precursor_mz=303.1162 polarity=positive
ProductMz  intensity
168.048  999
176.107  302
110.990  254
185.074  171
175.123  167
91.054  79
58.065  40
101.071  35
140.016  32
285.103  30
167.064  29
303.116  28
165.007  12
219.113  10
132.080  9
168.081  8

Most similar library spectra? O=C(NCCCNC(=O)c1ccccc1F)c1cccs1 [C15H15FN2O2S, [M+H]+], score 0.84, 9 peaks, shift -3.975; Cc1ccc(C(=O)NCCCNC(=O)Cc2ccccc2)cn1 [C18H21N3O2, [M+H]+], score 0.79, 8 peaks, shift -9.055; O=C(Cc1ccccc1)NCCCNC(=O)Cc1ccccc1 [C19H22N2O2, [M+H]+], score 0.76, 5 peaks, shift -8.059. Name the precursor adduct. [M+H]+. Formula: C16H18N2O2S. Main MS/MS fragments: 185.074 C8H13N2OS+, 176.107 C11H14NO+, 175.123 C11H15N2+, 168.048 C8H10NOS+, 110.990 C5H3OS+. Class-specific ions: 91.054 = benzyl/tropylium. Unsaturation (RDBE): 9. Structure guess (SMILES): O=C(Cc1ccccc1)NCCCNC(=O)c1cccs1. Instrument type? Orbitrap ID-X. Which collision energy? 30% (normalized).
